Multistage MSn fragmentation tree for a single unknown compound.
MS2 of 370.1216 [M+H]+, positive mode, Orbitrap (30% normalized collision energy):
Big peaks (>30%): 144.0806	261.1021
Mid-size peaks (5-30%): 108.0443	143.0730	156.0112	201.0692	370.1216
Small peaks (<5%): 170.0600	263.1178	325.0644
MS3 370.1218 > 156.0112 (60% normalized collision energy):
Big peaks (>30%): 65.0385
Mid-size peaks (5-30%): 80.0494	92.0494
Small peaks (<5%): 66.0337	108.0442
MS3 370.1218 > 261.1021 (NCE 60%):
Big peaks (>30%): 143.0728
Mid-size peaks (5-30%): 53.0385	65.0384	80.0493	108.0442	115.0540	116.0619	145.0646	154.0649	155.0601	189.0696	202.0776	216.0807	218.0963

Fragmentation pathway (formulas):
C19H20N3O3S+ -(C13H14N2O)-> C6H6NO2S+
C19H20N3O3S+ -(C2H7NO2S)-> C17H13N2O+
FORMULA	C19H19N3O3S
NAME	N-ethyl-4-[(naphthalen-1-ylcarbamoyl)amino]benzenesulfonamide
SMILES	O=S(=O)(NCC)c1ccc(NC(=O)Nc2cccc3ccccc23)cc1
